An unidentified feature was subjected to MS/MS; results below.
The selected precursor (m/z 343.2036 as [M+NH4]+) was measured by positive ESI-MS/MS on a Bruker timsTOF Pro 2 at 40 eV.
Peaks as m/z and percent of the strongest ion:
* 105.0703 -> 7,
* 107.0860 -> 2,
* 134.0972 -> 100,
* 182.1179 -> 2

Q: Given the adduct [M+NH4]+, what is the neutral mass? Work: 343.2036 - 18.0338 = 325.1698 Da.
26 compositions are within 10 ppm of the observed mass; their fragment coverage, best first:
C17H24FNO4 +2.6 ppm, 100%
C17H27NO3S -4.3 ppm, 100%
C20H23NO3 +6.1 ppm, 100%
Fragment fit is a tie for C17H27NO3S and C20H23NO3. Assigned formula C17H27NO3S (-4.3 ppm, RDBE 5).
Fragment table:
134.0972 C9H12N+, loss of C8H19NO3S
105.0703 C8H9+, loss of C9H22N2O3S
Fragmentation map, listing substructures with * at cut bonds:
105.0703 *Cc1ccc(C)cc1*
It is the C17H27NO3S compound drawn as Cc1ccc(CNC2CCCC2S(C)(=O)=O)c(OC(C)C)c1.
